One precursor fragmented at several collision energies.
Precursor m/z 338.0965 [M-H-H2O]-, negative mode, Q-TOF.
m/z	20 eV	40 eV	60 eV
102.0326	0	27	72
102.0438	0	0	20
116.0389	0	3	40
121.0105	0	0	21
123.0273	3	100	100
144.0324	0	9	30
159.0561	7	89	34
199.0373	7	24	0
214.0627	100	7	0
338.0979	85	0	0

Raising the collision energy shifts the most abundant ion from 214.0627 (C11H8N3O2-) to 123.0273 (C7H7S-).
Fragments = 214.0627 C11H8N3O2-; 159.0561 C9H7N2O-; 144.0324 C8H4N2O-; 123.0273 C7H7S-; 121.0105 C7H5S-; 116.0389 C7H4N2-; 102.0438 C3H6N2O2-
Formula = C18H19N3O3S
Smiles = N(C(=O)CNC(=O)c1cc2c(s1)CCC2)c1ccccc1C(=O)NC
